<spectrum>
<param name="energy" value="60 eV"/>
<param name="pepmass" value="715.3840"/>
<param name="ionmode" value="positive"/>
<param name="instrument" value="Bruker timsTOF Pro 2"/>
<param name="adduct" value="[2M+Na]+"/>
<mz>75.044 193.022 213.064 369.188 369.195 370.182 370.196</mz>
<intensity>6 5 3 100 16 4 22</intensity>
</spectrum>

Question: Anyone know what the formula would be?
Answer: C16H25F3N4O
Question: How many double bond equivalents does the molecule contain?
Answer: 5
